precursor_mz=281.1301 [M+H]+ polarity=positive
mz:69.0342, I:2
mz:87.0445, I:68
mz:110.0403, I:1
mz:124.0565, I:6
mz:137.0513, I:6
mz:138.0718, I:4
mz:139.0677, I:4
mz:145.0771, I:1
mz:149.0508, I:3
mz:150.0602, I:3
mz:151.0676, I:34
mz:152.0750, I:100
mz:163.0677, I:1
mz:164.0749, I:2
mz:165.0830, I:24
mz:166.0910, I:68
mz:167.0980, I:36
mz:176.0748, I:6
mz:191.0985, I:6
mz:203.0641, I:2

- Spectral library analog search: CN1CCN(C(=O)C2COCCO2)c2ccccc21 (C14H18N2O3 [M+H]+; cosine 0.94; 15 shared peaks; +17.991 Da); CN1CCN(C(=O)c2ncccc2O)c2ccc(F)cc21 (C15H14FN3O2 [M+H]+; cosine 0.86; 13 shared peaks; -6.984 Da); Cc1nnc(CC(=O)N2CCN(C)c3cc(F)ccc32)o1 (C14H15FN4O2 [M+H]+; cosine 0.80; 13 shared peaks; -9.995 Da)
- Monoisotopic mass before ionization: 280.1223
- Write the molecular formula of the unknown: C14H17FN2O3
- Assign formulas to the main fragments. 191.0985 C11H12FN2+; 167.0980 C9H12FN2+; 166.0910 C9H11FN2+; 165.0830 C9H10FN2+; 152.0750 C8H9FN2+; 151.0676 C8H8FN2+; 124.0565 C7H7FN+; 87.0445 C4H7O2+
- Identify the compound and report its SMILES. CN1CCN(C(=O)C2COCCO2)c2cc(F)ccc21
- MS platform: Bruker timsTOF Pro 2
- Collision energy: 40 eV
- Collision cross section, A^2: 158.7
